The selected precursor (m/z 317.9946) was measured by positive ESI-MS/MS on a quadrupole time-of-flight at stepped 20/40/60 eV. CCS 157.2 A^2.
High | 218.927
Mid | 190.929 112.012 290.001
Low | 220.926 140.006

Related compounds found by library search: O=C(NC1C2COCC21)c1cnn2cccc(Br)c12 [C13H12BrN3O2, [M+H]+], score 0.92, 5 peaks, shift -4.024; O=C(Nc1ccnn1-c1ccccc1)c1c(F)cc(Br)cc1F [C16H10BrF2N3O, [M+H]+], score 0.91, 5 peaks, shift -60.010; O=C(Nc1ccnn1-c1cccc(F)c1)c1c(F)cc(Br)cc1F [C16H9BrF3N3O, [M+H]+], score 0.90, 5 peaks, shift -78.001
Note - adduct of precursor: [M+H-NH3]+
Top-ranked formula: C12H13BrF2N2O2
Formula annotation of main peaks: 290.001 C11H11BrF2NO+, 218.927 C7H2BrF2O+, 112.012 C6H2F2+
List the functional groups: amide; benzene ring; aryl fluoride; aryl bromide
Any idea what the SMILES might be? CC(C)(CNC(=O)c1cc(F)c(F)cc1Br)C(N)=O
